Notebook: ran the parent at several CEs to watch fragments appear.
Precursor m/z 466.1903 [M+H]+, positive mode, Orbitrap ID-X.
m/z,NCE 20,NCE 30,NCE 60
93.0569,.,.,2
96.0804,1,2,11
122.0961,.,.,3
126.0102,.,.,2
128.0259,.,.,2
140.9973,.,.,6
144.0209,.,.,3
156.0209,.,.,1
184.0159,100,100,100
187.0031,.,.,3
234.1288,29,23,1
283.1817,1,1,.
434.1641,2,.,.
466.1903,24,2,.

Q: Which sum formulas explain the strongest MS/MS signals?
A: 234.1288 C14H17FNO+; 184.0159 C8H7ClNO2+; 96.0804 C6H10N+
Q: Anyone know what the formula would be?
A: C23H29ClFN3O4
Q: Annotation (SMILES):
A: c1c(N)c(Cl)cc(C(=O)NC2CCN(CCCOc3ccc(F)cc3)CC2OC)c1OC
Q: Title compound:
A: cisapride
